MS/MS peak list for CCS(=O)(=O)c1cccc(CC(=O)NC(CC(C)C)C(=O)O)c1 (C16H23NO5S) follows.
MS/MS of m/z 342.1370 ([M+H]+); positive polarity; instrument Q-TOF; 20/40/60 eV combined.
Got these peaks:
- +++ 30-100%: 86.097 [C5H12N+],183.047 [C9H11O2S+],296.131 [C15H22NO3S+]
- ++ 5-30%: 90.048 [C7H6+],91.055 [C7H7+],132.102 [C6H14NO2+],155.017 [C7H7O2S+],156.139
- + 0-5%: 79.055 [C6H7+],107.049 [C7H7O+],109.013,185.042,298.129
CCS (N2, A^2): 188.1
